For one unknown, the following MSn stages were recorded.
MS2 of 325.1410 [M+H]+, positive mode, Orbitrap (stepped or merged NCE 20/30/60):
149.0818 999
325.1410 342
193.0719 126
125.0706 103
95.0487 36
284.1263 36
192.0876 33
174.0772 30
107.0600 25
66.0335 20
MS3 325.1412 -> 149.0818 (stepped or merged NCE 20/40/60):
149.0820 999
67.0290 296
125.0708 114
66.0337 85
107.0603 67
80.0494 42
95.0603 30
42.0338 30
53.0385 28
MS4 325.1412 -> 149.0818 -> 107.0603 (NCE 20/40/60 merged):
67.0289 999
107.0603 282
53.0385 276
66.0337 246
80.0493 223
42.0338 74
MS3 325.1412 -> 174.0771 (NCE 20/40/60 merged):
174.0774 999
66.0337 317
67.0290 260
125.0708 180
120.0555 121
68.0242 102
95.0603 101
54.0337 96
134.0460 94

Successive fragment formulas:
C16H17N6O2+ -(C9H8N2O2)-> C7H9N4+ -(CH2N2)-> C6H7N2+
C16H17N6O2+ -(C8H9NO2)-> C8H8N5+
1. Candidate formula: C16H16N6O2
2. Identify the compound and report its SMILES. COc1cccc(C=NNC(=O)c2nc3nc(C)cc(C)n3n2)c1
3. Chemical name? N'-(3-methoxybenzylidene)-5,7-dimethyl[1,2,4]triazolo[1,5-a]pyrimidine-2-carbohydrazide
